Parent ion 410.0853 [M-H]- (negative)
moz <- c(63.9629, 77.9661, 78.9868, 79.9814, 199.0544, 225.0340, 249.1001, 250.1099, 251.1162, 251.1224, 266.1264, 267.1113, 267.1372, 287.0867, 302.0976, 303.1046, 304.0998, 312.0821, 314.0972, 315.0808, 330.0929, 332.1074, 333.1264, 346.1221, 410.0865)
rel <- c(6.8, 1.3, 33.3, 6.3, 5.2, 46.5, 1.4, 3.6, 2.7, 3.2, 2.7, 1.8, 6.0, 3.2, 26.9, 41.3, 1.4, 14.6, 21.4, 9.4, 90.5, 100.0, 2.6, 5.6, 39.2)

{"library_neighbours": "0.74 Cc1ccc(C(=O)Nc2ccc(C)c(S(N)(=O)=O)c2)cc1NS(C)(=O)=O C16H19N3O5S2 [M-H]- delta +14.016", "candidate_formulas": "C13H17F4N7S2 (+0.7 ppm), C17H21N3O5S2 (+0.8 ppm), C25H17NO3S (-0.8 ppm), C13H20F2N5O4PS (-3.9 ppm), C15H16Cl2FN9 (+8.8 ppm); 205 CHNOPSFCl formulas within 10 ppm", "formula": "C17H21N3O5S2", "smiles": "Cc1ccc(C(=O)Nc2cc(S(N)(=O)=O)cc(C)c2C)cc1NS(C)(=O)=O", "instrument": "Bruker timsTOF Pro 2", "collision_energy": "40 eV", "ccs": "184.0"}
